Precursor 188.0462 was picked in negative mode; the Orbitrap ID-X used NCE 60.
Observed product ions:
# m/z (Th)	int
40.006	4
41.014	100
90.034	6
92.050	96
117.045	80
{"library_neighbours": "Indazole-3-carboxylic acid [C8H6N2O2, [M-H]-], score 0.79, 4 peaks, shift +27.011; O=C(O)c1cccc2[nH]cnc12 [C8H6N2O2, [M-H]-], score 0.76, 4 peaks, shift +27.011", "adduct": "[M-H]-", "formula": "C9H7N3O2", "precursor_ion": "C9H6N3O2-", "smiles": "O=C(O)c1cnn(-c2ccccc2)n1", "name": "2-phenyl-2H-1,2,3-triazole-4-carboxylic acid"}
